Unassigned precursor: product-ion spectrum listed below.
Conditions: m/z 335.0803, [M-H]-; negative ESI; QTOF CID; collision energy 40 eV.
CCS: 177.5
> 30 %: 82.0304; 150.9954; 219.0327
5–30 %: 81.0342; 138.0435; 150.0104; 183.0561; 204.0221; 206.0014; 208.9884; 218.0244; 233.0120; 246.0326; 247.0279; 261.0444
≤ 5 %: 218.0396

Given [M-H]-, one obtains M = 335.0803 + 1.0073 = 336.0876 Da.
Formula: C16H17ClN2O4, -0.3 ppm, RDBE 9 (one of 99 candidates at 10 ppm).
Fragment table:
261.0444 C13H10ClN2O2-, loss of C3H6O2 (methyl acetate or propionic acid)
247.0279 C12H8ClN2O2-, loss of C4H8O2
246.0326 C13H9ClNO2-, loss of C3H7NO2
219.0327 C11H8ClN2O-, loss of C5H8O3
150.9954 C8H4ClO-, loss of C8H12N2O3
138.0435 C6H6N2O2-, loss of C10H10ClO2
82.0304 C4H4NO-, loss of C12H12ClNO3
Output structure CCOC(=O)C(NC(=O)Cc1cc(C)on1)c1ccc(Cl)cc1, formula C16H17ClN2O4.
